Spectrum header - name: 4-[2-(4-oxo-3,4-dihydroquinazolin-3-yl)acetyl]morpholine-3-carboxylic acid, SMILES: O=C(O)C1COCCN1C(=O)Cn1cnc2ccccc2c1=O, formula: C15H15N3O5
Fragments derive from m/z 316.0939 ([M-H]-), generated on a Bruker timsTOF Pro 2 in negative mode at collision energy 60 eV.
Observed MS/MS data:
77.0390  19
102.0344  47
104.0497  14
129.0459  4
130.0502  4
130.0538  5
131.0602  20
132.0458  6
132.0518  4
141.0444  5
145.0407  100
159.0560  77
Ion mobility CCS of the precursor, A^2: 251.9
